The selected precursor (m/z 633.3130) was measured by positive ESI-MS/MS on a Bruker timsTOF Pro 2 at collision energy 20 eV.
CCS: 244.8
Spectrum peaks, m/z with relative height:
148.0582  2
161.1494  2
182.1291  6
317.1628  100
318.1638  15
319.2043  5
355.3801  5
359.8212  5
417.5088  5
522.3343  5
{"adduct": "[2M+H]+", "formula": "C16H20N4O3", "smiles": "Cc1nc(O)ccc1C(=O)NC1CCCC1Oc1cnn(C)c1"}
